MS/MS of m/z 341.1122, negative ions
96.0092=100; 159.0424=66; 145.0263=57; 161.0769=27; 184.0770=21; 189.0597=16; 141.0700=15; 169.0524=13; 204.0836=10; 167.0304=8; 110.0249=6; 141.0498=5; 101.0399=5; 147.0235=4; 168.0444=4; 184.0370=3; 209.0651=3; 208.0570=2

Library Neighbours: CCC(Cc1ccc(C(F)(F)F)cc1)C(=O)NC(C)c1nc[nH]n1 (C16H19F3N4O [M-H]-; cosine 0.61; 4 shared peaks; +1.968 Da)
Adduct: [M-H]-
Formula: C16H17F3N2O3
Groups: amide, imide, benzene ring, trifluoromethyl
Smiles: O=C(CC1CC(=O)NC1=O)NC(C)(C)c1cccc(C(F)(F)F)c1
Instrument: Bruker timsTOF Pro 2
Collision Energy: 60 eV
Ccs: 179.4
